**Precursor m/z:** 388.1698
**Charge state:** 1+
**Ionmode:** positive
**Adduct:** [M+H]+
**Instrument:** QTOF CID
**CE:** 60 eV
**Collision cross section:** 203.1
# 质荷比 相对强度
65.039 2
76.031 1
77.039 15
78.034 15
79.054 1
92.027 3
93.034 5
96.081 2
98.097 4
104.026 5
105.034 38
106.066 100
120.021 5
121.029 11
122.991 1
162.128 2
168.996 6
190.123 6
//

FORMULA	C20H25N3O3S
SMILES	c1cccnc1CCNC(=O)c1cccc(S(=O)(=O)N2CCCCCC2)c1
